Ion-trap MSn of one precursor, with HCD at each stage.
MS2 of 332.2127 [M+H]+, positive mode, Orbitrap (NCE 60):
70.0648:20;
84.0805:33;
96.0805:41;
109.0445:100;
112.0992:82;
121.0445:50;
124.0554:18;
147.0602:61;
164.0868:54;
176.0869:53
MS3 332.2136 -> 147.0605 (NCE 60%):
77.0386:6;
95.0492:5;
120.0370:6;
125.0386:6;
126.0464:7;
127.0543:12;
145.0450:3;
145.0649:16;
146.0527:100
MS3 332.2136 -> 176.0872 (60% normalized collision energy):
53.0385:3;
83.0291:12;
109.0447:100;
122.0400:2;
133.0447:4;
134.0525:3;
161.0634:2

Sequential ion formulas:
C19H27FN3O+ -(C9H19N3O)-> C10H8F+
C19H27FN3O+ -(C8H16N2O)-> C11H11FN+
1. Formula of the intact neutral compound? C19H26FN3O
2. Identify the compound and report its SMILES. O=C(NC1CC1)C(c1ccc(F)cc1)N1CCC(N2CCCC2)C1
